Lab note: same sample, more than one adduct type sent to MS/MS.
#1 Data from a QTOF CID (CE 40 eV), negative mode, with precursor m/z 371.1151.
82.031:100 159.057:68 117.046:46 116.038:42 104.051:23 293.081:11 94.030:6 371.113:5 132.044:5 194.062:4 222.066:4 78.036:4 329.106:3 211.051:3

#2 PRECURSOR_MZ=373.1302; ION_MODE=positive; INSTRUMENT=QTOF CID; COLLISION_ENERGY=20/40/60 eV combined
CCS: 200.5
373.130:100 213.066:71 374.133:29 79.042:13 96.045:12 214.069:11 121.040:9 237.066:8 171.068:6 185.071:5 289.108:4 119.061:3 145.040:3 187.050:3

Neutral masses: 372.1224 from 371.1151 as [M-H]-; 372.1229 from 373.1302 as [M+H]+.
formula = C21H16N4O3
fragments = from the [M-H]- precursor, 159.057 C9H7N2O-, 117.046 C7H5N2-, 116.038 C7H4N2-, 104.051 C7H6N-, 82.031 C4H4NO-
smiles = Cc1onc(-c2ccncc2)c1C(=O)Nc1ccc(Oc2ccncc2)cc1
